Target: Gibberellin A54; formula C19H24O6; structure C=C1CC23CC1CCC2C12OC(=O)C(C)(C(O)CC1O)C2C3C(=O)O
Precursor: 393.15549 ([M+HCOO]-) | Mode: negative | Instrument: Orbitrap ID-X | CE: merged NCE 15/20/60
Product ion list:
58.00567 18 C2H2O2-
59.01350 5 C2H3O2-
199.14871 7 C15H19-
223.14836 2 C17H19-
239.14336 3 C17H19O-
241.15821 3 C17H21O-
257.15301 3 C17H21O2-
259.16877 11 C17H23O2-
303.15788 6 C18H23O4-
347.14738 100 C19H23O6-
